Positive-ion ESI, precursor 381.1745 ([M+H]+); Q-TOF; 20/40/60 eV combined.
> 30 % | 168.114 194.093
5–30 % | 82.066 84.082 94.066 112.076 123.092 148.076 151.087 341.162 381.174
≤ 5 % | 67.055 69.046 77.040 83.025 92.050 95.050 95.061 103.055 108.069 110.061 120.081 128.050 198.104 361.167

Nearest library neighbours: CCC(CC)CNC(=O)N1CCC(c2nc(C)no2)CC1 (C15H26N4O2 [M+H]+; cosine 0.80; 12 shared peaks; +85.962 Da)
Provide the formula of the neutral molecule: C18H22F2N4O3
Which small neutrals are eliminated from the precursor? FH (hydrogen fluoride) to 361.167
Diagnostic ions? 84.082 = tetrahydropyridinium (piperidine type)
Write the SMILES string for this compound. Cc1noc(C2CCN(C(=O)NCCc3ccccc3OC(F)F)CC2)n1
